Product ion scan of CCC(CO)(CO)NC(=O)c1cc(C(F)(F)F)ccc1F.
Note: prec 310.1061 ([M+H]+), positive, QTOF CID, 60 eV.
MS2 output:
{113.020, 4%}
{143.010, 3%} [C7H2F3+]
{163.017, 100%} [C7H3F4+]
{170.022, 5%}
{190.028, 5%} [C8H4F4N+]
{191.012, 68%}
CCS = 162.9
